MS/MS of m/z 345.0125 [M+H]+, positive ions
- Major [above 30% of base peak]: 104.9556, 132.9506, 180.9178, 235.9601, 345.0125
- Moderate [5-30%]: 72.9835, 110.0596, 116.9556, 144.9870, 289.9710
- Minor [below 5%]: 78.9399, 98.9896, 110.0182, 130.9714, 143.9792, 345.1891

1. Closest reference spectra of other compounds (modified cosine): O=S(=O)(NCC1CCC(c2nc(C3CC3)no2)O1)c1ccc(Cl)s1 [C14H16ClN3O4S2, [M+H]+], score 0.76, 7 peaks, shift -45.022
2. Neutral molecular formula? C13H13ClN2O3S2
3. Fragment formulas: 235.9601 C7H7ClNO2S2+; 180.9178 C4H2ClO2S2+; 116.9556 C4H2ClS+; 110.0596 C6H8NO+
4. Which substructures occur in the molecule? sulfonamide, pyridine, thiophene, aryl chloride
5. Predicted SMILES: Cc1cc(OC2CN(S(=O)(=O)c3ccc(Cl)s3)C2)ccn1
6. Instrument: Orbitrap ID-X
7. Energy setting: merged NCE 20/30/60
